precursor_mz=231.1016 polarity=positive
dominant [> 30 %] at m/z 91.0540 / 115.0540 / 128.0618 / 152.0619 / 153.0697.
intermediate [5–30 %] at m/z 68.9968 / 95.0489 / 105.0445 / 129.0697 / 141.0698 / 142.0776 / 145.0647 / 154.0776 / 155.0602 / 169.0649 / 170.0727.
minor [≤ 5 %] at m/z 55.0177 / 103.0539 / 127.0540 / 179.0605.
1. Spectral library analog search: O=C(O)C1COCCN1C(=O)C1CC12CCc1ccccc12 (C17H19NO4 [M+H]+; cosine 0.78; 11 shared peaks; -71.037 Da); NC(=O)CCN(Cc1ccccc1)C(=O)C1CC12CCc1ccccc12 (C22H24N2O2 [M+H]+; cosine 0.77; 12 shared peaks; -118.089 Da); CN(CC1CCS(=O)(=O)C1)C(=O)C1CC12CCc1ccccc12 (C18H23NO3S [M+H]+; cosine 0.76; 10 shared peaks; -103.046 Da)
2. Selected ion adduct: [M+H]+
3. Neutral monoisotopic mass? 230.0943
4. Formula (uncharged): C14H14O3
5. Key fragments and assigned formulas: 152.0619 C12H8+, 128.0618 C10H8+, 115.0540 C9H7+
6. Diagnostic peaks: 91.0540 = benzyl/tropylium
7. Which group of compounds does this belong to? Phenylpropanoids and polyketides / Kavalactones
8. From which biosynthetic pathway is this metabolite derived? Shikimates and Phenylpropanoids > Styrylpyrones > Kavalactones and derivatives
9. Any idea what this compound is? Kawain
10. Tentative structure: COC1=CC(=O)OC(C=Cc2ccccc2)C1
11. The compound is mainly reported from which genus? Piper
12. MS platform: Orbitrap ID-X
13. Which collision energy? NCE 60%
